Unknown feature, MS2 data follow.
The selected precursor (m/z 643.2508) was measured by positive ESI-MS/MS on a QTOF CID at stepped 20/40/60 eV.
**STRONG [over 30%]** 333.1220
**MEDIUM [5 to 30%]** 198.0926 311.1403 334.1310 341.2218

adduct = [2M+Na]+
neutral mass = 310.1317
precursor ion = C36H36N4NaO6+
fragments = 333.1220 C18H18N2NaO3+
formula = C18H18N2O3
rdbe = 11
groups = amide, benzene ring, pyridine, furan
smiles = c1cccc2c1c(=O)ccn2CC(=O)N(CC)Cc1ccco1
name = N-ethyl-N-[(furan-2-yl)methyl]-2-(4-oxo-1,4-dihydroquinolin-1-yl)acetamide
